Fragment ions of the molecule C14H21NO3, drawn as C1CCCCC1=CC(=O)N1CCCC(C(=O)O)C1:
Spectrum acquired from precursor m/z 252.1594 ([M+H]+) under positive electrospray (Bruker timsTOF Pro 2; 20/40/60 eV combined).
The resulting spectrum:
67.055 ... 6 C5H7+, 79.055 ... 6 C6H7+, 81.034 ... 5 C5H5O+, 95.086 ... 17 C7H11+, 112.076 ... 4 C6H10NO+, 123.081 ... 100 C8H11O+, 130.087 ... 21 C6H12NO2+, 252.160 ... 11 C14H22NO3+
Ion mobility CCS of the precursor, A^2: 158.3
